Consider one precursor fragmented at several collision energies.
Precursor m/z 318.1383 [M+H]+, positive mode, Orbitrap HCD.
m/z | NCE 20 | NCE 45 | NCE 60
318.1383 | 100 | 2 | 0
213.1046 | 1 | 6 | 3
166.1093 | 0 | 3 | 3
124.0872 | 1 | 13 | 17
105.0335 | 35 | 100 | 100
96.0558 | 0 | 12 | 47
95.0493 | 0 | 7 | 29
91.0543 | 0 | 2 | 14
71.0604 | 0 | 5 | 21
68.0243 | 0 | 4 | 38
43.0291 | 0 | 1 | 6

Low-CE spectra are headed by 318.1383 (C15H20N5OS+); high-CE spectra are headed by 105.0335 (C7H5O+).
Major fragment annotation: 105.0335 C7H5O+, 91.0543 C7H7+
What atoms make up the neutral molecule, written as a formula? C15H19N5OS
Molecular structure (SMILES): CCNc1nc(NCC)nc(SCC(=O)c2ccccc2)n1
